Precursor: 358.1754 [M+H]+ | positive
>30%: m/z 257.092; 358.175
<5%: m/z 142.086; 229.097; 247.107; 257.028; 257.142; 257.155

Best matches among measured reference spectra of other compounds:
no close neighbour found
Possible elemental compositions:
C15H27F3NO3P (+0.2 ppm), C19H23N3O4 (-2.1 ppm), C14H26F3N3O2S (-4.6 ppm); 26 CHNOPSFCl formulas within 5 ppm
Elemental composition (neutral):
C19H23N3O4
Elucidated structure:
CCOc1ccc(-c2cc(=O)n(CC(=O)NCC3CCCO3)cn2)cc1
Instrument:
Orbitrap ID-X
Collision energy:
20% (normalized)
